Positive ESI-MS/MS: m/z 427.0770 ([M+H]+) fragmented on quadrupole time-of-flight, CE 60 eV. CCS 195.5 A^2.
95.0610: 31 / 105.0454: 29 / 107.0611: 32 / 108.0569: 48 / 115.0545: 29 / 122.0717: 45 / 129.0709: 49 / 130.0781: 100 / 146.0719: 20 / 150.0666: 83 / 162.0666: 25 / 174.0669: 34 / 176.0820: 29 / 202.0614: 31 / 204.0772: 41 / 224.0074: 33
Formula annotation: C20H19BrN4O2. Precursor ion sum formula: C20H20BrN4O2+. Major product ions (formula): 224.0074 C10H11BrN+, 204.0772 C10H10N3O2+, 174.0669 C9H8N3O+, 130.0781 C10H10+, 129.0709 C10H9+. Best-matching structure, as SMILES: CC1Cc2ccc(Br)cc2CN1C(=O)c1ccc(=O)n(-c2cnn(C)c2)c1.
